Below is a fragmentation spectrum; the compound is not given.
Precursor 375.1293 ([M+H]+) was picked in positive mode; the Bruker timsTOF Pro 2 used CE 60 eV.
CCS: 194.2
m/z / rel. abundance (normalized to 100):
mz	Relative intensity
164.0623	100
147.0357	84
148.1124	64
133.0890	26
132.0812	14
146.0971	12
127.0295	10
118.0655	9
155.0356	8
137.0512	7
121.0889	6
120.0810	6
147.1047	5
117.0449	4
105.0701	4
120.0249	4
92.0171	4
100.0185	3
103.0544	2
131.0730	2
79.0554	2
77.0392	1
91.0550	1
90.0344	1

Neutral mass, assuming [M+H]+: 375.1293 - 1.0073 = 374.1220 Da.
formula_candidates=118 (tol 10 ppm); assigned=C18H19FN4O2S; error=+2.0 ppm; rdbe=11
Taking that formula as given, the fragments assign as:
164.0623 C8H7FN3+, loss of C10H13NO2S
147.0357 C8H4FN2+, loss of C10H16N2O2S
127.0295 C8H3N2+, loss of C10H17FN2O2S
120.0810 C8H10N+, loss of C10H10FN3O2S
118.0655 C8H8N+, loss of C10H12FN3O2S
Candidate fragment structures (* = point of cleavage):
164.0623 *Nc1ncnc2c(F)cccc12
147.0357 *c1ncnc2c(F)cccc12
127.0295 *c1ncnc2c(*)cccc12
120.0810 *NC(C)c1ccc(*)cc1
It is 4-{1-[(8-fluoroquinazolin-4-yl)amino]ethyl}-N,N-dimethylbenzene-1-sulfonamide, C18H19FN4O2S; SMILES string c1(NC(C)c2ccc(S(=O)(=O)N(C)C)cc2)ncnc2c(F)cccc12.
No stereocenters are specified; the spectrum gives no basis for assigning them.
